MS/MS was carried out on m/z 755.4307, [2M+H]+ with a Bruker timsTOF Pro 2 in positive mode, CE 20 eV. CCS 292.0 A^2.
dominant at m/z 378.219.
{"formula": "C20H28FN3O3", "precursor_ion": "C40H57F2N6O6+", "fragments": "378.219 C20H29FN3O3+"}
